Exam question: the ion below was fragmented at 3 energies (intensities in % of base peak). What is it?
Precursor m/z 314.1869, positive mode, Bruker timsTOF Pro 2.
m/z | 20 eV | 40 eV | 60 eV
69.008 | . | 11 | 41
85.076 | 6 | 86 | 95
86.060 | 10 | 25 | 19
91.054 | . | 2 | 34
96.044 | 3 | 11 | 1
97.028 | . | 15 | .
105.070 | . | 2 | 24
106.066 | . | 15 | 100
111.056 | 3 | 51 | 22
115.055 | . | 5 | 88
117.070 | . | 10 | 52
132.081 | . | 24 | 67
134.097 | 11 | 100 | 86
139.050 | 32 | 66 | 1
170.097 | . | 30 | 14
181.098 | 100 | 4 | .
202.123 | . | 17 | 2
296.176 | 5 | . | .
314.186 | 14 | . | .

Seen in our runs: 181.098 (C9H13N2O2+) tops the low-energy scan, 106.066 (C7H8N+) tops the high-energy scan.
adduct	[M+H]+
fragments	202.123 C13H16NO+; 181.098 C9H13N2O2+; 170.097 C12H12N+; 139.050 C6H7N2O2+; 134.097 C9H12N+; 132.081 C9H10N+; 117.070 C9H9+; 115.055 C9H7+
formula	C18H23N3O2
smiles	c1cc(NC(=O)CCCc2nc(CCC)no2)cc2c1CCC2
